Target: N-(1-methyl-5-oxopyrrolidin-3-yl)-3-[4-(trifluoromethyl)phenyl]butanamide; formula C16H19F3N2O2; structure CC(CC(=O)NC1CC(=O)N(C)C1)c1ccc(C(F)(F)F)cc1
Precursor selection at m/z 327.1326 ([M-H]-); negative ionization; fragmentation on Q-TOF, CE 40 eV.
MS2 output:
#ProductMz,abundance
145.0241,29
145.0279,31
167.0680,100
185.0596,35
198.0299,70
213.0538,41
230.0790,18
230.0846,24
CCS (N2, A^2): 179.6
